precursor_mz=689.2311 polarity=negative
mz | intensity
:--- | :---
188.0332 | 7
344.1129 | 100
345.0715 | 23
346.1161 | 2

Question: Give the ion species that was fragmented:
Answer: [2M-H]-
Question: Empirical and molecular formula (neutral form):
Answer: C16H18F3NO4
Question: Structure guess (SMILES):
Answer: O=C(NCC(C(=O)O)C1CCOCC1)c1ccccc1C(F)(F)F
Question: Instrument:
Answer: Bruker timsTOF Pro 2
Question: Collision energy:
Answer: 20/40/60 eV combined
Question: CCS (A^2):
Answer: 242.9
